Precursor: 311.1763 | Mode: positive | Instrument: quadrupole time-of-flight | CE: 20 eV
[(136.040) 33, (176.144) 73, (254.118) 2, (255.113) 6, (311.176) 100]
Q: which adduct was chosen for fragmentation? [M+H]+. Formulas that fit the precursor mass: C16H23FN2O3 (-0.8 ppm), C19H22N2O2 (+2.9 ppm), C15H28ClFO3 (-6.7 ppm); 25 CHNOPSFCl formulas within 10 ppm. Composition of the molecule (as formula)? C19H22N2O2. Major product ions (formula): 255.113 C15H15N2O2+; 176.144 C12H18N+; 136.040 C7H6NO2+. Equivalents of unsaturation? 10. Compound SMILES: Cc1cc(=O)c(C(=O)N2CCc3cc(C(C)(C)C)ccc32)c[nH]1.
